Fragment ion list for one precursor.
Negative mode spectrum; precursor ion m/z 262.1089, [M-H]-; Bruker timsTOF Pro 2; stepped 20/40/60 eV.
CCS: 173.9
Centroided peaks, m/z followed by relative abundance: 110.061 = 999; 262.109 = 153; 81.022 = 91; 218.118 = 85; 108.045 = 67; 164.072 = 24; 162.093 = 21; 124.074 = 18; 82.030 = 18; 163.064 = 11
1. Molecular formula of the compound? C14H17NO4
2. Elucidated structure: C(=O)(NCc1cc(C(=O)O)c(C)o1)C1CC=CCC1
